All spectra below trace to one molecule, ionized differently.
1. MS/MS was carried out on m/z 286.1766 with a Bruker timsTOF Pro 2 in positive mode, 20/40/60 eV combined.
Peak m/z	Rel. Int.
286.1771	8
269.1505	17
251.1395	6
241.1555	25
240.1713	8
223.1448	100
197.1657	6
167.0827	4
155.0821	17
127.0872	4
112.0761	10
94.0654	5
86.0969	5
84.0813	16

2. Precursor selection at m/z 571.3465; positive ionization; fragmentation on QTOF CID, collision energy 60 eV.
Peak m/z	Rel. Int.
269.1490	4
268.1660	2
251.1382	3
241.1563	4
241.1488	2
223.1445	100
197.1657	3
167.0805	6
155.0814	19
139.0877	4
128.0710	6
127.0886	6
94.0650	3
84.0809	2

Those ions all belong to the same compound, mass 285.1693 from 286.1766 as [M+H]+, 285.1696 from 571.3465 as [2M+H]+.
1. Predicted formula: C13H23N3O4
2. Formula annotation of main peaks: from the [M+H]+ precursor, 269.1505 C13H21N2O4+; 241.1555 C12H21N2O3+; 223.1448 C12H19N2O2+; 155.0821 C7H11N2O2+; 84.0813 C5H10N+
3. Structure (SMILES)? CCC(C)C(NC(=O)C1CCCN(C(N)=O)C1)C(=O)O
4. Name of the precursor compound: (2S,3S)-2-[(1-carbamoylpiperidin-3-yl)formamido]-3-methylpentanoic acid
